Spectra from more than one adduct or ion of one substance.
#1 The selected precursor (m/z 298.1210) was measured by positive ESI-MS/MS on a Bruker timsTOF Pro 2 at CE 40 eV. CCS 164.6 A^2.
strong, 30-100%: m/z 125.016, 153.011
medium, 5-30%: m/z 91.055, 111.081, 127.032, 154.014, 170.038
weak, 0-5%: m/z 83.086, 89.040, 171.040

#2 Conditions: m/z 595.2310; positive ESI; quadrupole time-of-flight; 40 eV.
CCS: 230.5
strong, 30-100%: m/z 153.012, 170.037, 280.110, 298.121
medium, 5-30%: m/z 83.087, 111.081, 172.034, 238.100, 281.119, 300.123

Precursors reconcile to 297.1137 from 298.1210 as [M+H]+, 297.1119 from 595.2310 as [2M+H]+.
1. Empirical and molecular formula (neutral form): C15H20ClNO3
2. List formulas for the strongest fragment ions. from the [2M+H]+ precursor, 298.121 C15H21ClNO3+; 280.110 C15H19ClNO2+; 170.037 C8H9ClNO+; 153.012 C8H6ClO+; 83.087 C6H11+
3. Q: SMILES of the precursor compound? Cc1cccc(C(=O)NC(C)(CC(=O)O)C(C)C)c1Cl
